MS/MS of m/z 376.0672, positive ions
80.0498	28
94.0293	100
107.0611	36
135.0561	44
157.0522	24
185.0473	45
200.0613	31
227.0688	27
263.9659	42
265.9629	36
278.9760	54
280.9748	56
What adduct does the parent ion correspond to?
[M+H]+
exact_mass_neutral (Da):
375.0582
Determine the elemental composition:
C17H18BrN3O2
Assign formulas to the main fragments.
135.0561 C7H7N2O+; 107.0611 C6H7N2+; 94.0293 C5H4NO+; 80.0498 C5H6N+
Functional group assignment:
amide; benzene ring; pyrimidine; aryl bromide
Resolved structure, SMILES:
Cc1ncc(C(=O)N2CC(C)(C)Oc3cc(Br)ccc32)c(C)n1
Instrument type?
Bruker timsTOF Pro 2
Which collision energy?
60 eV
CCS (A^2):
182.1
